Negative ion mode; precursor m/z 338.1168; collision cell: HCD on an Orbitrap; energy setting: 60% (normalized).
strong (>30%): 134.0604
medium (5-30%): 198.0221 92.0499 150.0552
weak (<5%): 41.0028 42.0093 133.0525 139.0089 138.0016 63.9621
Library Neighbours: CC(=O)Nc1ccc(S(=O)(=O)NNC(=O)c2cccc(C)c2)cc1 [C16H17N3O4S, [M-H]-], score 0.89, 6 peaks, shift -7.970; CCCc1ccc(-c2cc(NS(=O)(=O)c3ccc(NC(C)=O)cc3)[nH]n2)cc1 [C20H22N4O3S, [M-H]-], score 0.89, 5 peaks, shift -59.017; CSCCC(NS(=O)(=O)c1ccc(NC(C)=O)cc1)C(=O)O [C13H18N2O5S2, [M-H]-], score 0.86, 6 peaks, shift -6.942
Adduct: [M-H]-
Formula: C15H21N3O4S
Rdbe: 7
Groups: amide; sulfonamide; benzene ring
Smiles: CC(=O)Nc1ccc(S(=O)(=O)NNC(=O)C2CCCCC2)cc1
